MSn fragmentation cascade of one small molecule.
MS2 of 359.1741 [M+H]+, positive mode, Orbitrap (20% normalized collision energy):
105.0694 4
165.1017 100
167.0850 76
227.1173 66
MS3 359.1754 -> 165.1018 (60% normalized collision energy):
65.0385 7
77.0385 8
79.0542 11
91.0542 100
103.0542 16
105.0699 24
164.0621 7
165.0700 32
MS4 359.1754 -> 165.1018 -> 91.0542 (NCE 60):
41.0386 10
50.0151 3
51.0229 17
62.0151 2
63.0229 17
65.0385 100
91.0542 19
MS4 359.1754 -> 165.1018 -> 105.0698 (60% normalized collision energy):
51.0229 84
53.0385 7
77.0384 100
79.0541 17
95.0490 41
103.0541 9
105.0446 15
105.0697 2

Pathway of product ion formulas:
C23H23N2O2+ -(C14H10O)-> C9H13N2O+ -(C2H6N2O)-> C7H7+
C23H23N2O2+ -(C14H10O)-> C9H13N2O+ -(CH4N2O)-> C8H9+
What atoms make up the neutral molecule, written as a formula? C23H22N2O2
Compound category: Diphenylmethanes
Output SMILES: C(C(=O)NNC(=O)CCc1ccccc1)(c1ccccc1)c1ccccc1
